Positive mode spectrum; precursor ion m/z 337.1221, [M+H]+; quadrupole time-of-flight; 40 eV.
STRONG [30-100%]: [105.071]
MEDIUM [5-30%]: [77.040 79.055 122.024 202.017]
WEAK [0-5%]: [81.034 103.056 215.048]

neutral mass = 336.1144
precursor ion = C16H21N2O4S+
fragments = 202.017 C7H8NO4S+; 122.024 C6H4NO2+; 105.071 C8H9+; 103.056 C8H7+; 79.055 C6H7+; 77.040 C6H5+
diagnostic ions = 77.040 = phenyl
formula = C16H20N2O4S
rdbe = 8
groups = amide; sulfonamide; benzene ring; furan
smiles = Cc1ccccc1CN(C)C(=O)c1ccc(CNS(C)(=O)=O)o1
